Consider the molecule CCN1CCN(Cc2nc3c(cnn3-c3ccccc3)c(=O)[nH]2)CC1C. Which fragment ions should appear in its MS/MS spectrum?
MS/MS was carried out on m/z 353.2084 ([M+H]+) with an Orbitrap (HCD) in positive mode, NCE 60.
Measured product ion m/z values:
minor [0-5%] | 44.0493 [C2H6N+]
intermediate [5-30%] | 42.0337 [C2H4N+] 72.0805 [C4H10N+] 84.0804 [C5H10N+] 95.0488 97.0757 [C5H9N2+] 111.0914 [C6H11N2+] 112.0992 [C6H12N2+] 135.0916 146.0598 158.0597
dominant [30-100%] | 70.0648 [C4H8N+] 98.0961 [C6H12N+] 103.0539 126.1148 [C7H14N2+] 141.1383 [C8H17N2+]
